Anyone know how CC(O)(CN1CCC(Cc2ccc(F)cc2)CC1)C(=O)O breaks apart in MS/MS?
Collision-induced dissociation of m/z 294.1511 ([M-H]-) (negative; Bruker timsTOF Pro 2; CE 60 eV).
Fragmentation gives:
mz,intensity
95.0309,11
109.0453,18
112.0400,6
121.0455,12
133.0469,52
135.0606,100
135.0660,18
202.1010,10
